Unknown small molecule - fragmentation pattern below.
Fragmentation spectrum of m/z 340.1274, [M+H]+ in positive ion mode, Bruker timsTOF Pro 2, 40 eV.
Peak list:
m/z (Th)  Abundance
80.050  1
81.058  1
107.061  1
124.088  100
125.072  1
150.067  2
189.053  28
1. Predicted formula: C16H16F3N3O2
2. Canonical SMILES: Cc1cc(NC(=O)Cc2cccc(OCC(F)(F)F)c2)nnc1C
